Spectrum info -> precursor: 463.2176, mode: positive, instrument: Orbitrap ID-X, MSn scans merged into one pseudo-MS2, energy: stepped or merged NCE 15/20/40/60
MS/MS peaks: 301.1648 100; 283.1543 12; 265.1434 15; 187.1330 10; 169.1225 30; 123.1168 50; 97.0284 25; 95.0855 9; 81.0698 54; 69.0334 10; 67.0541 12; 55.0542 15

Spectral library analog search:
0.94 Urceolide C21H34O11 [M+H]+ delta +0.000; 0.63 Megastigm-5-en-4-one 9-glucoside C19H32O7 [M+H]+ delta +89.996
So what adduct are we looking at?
[M+H]+
Which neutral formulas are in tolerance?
C21H34O11 (+0.5 ppm), C25H32ClFN2O3 (+3.8 ppm), C24H32FN2O4P (+4.2 ppm); 100 CHNOPSFCl formulas within 5 ppm
Formula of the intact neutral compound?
C21H34O11
Formula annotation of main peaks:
301.1648 C15H25O6+, 283.1543 C15H23O5+, 265.1434 C15H21O4+
